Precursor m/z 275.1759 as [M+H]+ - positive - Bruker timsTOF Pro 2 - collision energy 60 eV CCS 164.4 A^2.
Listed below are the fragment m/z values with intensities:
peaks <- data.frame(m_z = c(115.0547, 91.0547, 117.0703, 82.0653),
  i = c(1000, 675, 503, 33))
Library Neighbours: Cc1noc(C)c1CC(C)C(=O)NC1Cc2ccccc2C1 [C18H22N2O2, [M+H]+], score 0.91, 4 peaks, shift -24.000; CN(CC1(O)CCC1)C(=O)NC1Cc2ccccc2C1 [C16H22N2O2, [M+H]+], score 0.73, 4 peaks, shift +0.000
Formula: C16H22N2O2
Fragments: 117.0703 C9H9+; 115.0547 C9H7+; 91.0547 C7H7+; 82.0653 C5H8N+
Diagnostic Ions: 91.0547 = benzyl/tropylium
Smiles: c1cc2c(c(CN3CCC(CC(N)=O)C3)c1)CCOC2
